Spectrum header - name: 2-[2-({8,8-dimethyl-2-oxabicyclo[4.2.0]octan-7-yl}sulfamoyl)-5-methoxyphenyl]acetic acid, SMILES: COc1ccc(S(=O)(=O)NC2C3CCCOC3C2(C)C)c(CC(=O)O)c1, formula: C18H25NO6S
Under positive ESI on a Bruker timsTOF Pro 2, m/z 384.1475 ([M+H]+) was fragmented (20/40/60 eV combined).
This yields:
peak 139.1121 100 C9H15O+; peak 93.0704 22 C7H9+; peak 366.1377 21 C18H24NO5S+; peak 97.0653 21 C6H9O+; peak 121.1016 9 C9H13+; peak 95.0860 9 C7H11+; peak 201.0218 9 C8H9O4S+; peak 79.0550 8 C6H7+; peak 384.1483 8 C18H26NO6S+; peak 77.0392 7 C6H5+; peak 91.0548 5 C7H7+; peak 155.0164 4 C7H7O2S+; peak 121.0653 4 C8H9O+; peak 69.0705 3 C5H9+; peak 229.0170 3 C9H9O5S+; peak 139.0214 3 C7H7OS+
